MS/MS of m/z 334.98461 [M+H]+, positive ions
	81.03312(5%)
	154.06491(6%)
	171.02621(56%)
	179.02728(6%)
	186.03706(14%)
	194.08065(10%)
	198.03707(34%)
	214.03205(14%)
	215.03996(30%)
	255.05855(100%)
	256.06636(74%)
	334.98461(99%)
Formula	C14H11BrN2OS
Precursor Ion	C14H12BrN2OS+
Fragments	256.06636 C14H12N2OS+, 255.05855 C14H11N2OS+, 179.02728 C8H7N2OS+
Neutral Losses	Br (a bromine radical) to 256.06636, BrH (hydrogen bromide) to 255.05855
Groups	benzene ring, thiophene, pyrimidine, aryl bromide
Smiles	c1(C)sc2ncn(C)c(=O)c2c1-c1ccc(Br)cc1
Name	5-(4-bromophenyl)-3,6-dimethylthieno[2,3-d]pyrimidin-4(3H)-one
Instrument	Orbitrap ID-X, MSn scans merged into one pseudo-MS2
Collision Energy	stepped or merged NCE 20/40/45/60
